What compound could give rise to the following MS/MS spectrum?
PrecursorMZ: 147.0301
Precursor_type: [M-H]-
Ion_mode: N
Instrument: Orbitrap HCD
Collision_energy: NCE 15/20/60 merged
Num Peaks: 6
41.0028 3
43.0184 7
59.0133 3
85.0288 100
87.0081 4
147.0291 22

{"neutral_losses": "C2H4O2 (acetic acid) to 87.0081", "formula": "C5H8O5", "np_class": "Fatty acids > Fatty Acids and Conjugates > Dicarboxylic acids", "smiles": "O=C(O)CC(O)CC(=O)O", "name": "3-HYDROXYGLUTARIC ACID"}
